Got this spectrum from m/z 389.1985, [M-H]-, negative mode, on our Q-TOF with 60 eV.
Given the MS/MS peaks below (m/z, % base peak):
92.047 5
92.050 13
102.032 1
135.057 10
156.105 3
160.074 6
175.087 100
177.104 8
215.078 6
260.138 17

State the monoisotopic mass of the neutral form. 390.2056
Ion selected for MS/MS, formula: C23H25N4O2-
Formula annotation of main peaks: 177.104 C10H13N2O-; 175.087 C10H11N2O-; 135.057 C7H7N2O-; 92.050 C6H6N-
Composition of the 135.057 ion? C7H7N2O-
Lost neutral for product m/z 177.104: C13H12N2O
Provide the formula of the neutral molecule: C23H26N4O2
Rings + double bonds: 13
Q: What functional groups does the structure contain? amide, tertiary amine, benzene ring, indole
Structure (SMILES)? CCN(CC(=O)Nc1cccc(C(=O)NC2CC2)c1)Cc1ccc2[nH]ccc2c1
Name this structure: N-cyclopropyl-3-(2-{ethyl[(1H-indol-5-yl)methyl]amino}acetamido)benzamide
